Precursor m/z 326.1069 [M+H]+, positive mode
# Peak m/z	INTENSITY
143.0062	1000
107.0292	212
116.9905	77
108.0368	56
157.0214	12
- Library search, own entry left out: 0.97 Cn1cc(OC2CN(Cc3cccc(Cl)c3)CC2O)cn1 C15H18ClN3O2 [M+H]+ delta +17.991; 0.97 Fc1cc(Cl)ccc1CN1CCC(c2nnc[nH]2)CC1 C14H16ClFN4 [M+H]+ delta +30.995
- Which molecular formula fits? C15H17ClFN3O2
- Structure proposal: Cc1noc(C2C(C)OCCN2Cc2cccc(Cl)c2F)n1
- MS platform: Bruker timsTOF Pro 2
- Energy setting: 60 eV
- Collision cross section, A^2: 261.5
